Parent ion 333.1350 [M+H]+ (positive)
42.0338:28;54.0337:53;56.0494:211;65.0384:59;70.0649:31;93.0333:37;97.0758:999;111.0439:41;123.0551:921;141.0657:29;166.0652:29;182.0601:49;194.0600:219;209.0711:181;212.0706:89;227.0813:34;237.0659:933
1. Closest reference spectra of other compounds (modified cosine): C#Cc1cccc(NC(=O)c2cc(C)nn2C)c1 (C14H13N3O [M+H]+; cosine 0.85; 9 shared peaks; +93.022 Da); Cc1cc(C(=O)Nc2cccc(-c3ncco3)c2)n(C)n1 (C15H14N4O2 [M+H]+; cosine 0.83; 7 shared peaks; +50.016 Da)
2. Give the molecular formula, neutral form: C19H16N4O2
3. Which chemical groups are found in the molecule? amide; benzene ring; pyrazole
4. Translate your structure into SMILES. Cc1cc(C(=O)Nc2cccc(-c3nc4ccccc4o3)c2)n(C)n1
5. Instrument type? Orbitrap ID-X
6. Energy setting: NCE 60
